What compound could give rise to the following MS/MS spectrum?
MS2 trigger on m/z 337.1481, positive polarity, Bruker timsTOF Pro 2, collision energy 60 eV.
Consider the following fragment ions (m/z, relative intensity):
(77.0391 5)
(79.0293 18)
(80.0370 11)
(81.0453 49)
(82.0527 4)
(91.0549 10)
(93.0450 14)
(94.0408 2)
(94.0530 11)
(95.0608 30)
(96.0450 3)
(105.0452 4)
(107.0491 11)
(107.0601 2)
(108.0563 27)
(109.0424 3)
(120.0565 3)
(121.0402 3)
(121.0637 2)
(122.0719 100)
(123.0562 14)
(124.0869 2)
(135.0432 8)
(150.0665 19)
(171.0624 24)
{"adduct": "[M+H]+", "formula": "C16H18F2N4O2", "groups": "amide, aniline nitrogen, benzene ring", "smiles": "CN(CC(=O)NCc1cccc(OCC(F)F)c1)c1cnccn1"}
